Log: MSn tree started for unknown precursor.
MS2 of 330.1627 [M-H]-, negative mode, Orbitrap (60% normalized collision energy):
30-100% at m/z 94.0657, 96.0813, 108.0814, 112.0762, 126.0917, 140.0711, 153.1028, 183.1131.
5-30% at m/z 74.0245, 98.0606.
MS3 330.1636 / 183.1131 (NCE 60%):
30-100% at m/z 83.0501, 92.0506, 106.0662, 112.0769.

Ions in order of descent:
C15H22F2N3O3-, minus C6H7F2NO gives C9H15N2O2-
formula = C15H23F2N3O3
smiles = CNC(=O)C12CCOCC1CN(C(=O)NC1CCC(F)(F)C1)C2
